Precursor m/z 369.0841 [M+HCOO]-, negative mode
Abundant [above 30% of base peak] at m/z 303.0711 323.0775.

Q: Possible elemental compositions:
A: C14H14F2N4OS (+0.8 ppm), C11H21ClF3O3P (-3.1 ppm), C17H8N8 (-4.0 ppm), C12H19F2N2O2PS (-4.3 ppm), C10H21N4O2PS2 (+4.8 ppm); 40 CHNOPSFCl formulas within 5 ppm
Q: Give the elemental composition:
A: C14H14F2N4OS
Q: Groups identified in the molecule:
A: amide, thiophene, pyrimidine
Q: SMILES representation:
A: O=C(NC1CN(c2ncnc3ccsc23)C1)C1CC(F)(F)C1
Q: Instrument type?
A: Orbitrap ID-X
Q: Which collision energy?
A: 15% (normalized)
